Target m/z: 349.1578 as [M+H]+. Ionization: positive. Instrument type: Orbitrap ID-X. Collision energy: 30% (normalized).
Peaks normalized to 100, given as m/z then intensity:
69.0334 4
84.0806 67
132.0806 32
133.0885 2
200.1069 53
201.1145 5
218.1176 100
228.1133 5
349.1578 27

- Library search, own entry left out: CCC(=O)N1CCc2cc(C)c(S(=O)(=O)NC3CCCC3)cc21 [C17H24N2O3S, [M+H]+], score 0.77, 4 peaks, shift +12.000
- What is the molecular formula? C18H24N2O3S
- Formula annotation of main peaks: 201.1145 C13H15NO+, 200.1069 C13H14NO+, 132.0806 C9H10N+, 84.0806 C5H10N+, 69.0334 C4H5O+
- Motif-indicating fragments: 84.0806 = tetrahydropyridinium (piperidine type)
- What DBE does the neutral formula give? 8
- Tentative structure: Cc1cc2c(cc1S(=O)(=O)N1CCCCC1)N(C(=O)C1CC1)CC2
- Library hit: 1-CYCLOPROPANECARBONYL-5-METHYL-6-(PIPERIDINE-1-SULFONYL)-2,3-DIHYDRO-1H-INDOLE
